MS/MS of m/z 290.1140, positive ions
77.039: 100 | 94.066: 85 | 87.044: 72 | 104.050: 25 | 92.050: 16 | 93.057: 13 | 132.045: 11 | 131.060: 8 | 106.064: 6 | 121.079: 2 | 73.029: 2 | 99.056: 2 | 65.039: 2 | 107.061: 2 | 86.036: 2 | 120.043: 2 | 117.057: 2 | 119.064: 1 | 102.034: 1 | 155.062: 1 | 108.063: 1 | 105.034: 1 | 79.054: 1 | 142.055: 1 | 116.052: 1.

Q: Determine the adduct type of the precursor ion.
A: [M+H]+
Q: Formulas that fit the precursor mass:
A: C14H15N3O4 (+1.6 ppm), C12H20NO5P (-4.1 ppm), C9H16ClN7O2 (+4.6 ppm), C15H16FN3S (+6.3 ppm), C14H15F4NO (-7.8 ppm); 32 CHNOPSFCl formulas within 10 ppm
Q: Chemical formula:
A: C14H15N3O4
Q: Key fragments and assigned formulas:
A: 132.045 C8H6NO+, 106.064 C7H8N+, 104.050 C7H6N+, 94.066 C6H8N+, 93.057 C6H7N+, 92.050 C6H6N+, 87.044 C4H7O2+, 77.039 C6H5+
Q: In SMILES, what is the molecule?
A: O=C(Cc1noc(C2COCCO2)n1)Nc1ccccc1
Q: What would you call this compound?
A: 2-[5-(1,4-dioxan-2-yl)-1,2,4-oxadiazol-3-yl]-N-phenylacetamide
Q: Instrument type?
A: Bruker timsTOF Pro 2
Q: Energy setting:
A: 60 eV
Q: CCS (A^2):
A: 168.6
